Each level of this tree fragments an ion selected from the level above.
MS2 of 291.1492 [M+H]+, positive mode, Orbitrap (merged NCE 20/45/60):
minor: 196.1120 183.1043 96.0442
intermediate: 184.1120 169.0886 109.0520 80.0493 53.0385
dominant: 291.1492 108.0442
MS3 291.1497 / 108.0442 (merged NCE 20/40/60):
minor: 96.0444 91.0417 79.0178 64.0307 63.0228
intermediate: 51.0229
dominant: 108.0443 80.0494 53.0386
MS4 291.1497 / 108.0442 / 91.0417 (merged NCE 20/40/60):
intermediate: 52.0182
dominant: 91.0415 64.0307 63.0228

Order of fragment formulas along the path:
C19H19N2O+, minus C13H13N gives C6H6NO+, minus HO gives C6H5N+
formula: C19H18N2O
smiles: Cc1ccc(-c2ccccc2)cc1NCc1ccc(=O)[nH]c1
